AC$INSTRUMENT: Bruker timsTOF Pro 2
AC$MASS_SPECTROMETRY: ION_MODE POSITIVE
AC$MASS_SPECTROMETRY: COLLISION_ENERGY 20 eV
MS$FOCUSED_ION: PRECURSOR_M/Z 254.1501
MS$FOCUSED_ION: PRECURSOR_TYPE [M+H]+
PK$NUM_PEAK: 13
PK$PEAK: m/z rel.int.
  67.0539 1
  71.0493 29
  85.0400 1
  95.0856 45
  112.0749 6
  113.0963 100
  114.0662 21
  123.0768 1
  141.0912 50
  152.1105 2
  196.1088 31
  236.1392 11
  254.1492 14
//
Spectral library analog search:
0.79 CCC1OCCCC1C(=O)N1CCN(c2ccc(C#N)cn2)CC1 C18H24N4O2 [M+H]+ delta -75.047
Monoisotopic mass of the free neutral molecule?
253.1426
Based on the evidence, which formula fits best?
C12H19N3O3
Assign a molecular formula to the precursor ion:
C12H20N3O3+
Assign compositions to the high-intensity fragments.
236.1392 C12H18N3O2+, 196.1088 C9H14N3O2+, 141.0912 C8H13O2+, 114.0662 C4H8N3O+, 113.0963 C7H13O+, 112.0749 C6H10NO+, 95.0856 C7H11+, 71.0493 C4H7O+
Mass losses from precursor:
H2O (water) to 236.1392
Output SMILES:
CCC1OCCCC1C(=O)NCc1nc(C)no1
What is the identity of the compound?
2-ethyl-N-[(3-methyl-1,2,4-oxadiazol-5-yl)methyl]oxane-3-carboxamide
